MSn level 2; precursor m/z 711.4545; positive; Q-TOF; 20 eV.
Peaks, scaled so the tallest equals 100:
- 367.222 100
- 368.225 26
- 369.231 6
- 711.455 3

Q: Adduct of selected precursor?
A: [2M+Na]+
Q: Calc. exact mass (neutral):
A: 344.2325
Q: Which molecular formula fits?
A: C18H28N6O
Q: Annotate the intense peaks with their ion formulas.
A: 367.222 C18H28N6NaO+
